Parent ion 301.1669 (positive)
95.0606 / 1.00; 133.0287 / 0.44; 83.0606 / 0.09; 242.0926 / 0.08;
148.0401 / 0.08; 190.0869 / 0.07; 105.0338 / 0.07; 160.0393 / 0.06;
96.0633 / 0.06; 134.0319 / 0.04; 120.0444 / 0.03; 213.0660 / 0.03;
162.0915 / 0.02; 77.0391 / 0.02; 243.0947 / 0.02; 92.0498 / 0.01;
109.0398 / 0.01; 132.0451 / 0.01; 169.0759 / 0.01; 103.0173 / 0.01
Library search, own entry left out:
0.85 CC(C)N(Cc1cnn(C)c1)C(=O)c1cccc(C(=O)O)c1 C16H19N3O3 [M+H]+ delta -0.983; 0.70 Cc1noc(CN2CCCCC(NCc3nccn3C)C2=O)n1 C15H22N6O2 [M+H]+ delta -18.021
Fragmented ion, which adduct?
[M+H]+
Based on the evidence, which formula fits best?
C16H20N4O2
Which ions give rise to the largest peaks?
242.0926 C13H12N3O2+; 190.0869 C11H12NO2+; 160.0393 C9H6NO2+; 148.0401 C8H6NO2+; 133.0287 C8H5O2+; 105.0338 C7H5O+; 95.0606 C5H7N2+; 83.0606 C4H7N2+
Any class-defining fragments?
105.0338 = benzoyl
What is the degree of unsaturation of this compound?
9
SMILES:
CCCNC(=O)c1cccc(C(=O)NCc2cnn(C)c2)c1
Which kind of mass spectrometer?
Bruker timsTOF Pro 2
Collision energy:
40 eV
Collision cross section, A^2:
177.8
